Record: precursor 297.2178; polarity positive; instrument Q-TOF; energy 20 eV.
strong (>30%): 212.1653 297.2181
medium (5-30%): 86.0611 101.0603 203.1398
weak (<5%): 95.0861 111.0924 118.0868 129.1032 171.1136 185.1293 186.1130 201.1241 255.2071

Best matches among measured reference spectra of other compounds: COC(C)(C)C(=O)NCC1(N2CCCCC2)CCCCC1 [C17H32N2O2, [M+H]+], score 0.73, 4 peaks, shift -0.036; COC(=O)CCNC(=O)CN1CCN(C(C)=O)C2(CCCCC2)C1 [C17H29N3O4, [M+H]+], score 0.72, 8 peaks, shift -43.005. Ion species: [M+H]+. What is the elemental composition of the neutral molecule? C16H28N2O3. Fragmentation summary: 212.1653 C12H22NO2+, 203.1398 C9H19N2O3+, 86.0611 C4H8NO+. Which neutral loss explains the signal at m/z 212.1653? C4H7NO. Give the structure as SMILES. C(=O)(CCCN1CCN(C(C)=O)C2(CCCCC2)C1)OC.
